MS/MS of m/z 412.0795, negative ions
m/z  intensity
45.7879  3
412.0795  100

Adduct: [M-H]-
Neutral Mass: 413.0868
Formula: C20H19N3O3S2
Precursor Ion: C20H18N3O3S2-
Instrument: Orbitrap ID-X
Collision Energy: 20% (normalized)
